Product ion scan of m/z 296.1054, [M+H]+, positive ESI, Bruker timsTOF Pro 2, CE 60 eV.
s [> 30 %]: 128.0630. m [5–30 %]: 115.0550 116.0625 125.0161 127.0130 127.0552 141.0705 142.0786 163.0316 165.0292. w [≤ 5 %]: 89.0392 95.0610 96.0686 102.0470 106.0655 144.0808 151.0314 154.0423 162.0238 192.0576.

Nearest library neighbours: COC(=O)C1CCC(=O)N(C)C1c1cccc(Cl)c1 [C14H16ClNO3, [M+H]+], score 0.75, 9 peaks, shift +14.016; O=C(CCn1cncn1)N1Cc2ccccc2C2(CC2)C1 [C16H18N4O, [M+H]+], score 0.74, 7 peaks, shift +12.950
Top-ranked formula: C15H18ClNO3
Q: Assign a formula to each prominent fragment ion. 163.0316 C10H8Cl+; 142.0786 C11H10+; 141.0705 C11H9+; 128.0630 C10H8+; 127.0552 C10H7+; 125.0161 C7H6Cl+; 116.0625 C9H8+; 115.0550 C9H7+
Deduced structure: CC(=O)OCC1CCC(=O)N(C)C1c1cccc(Cl)c1
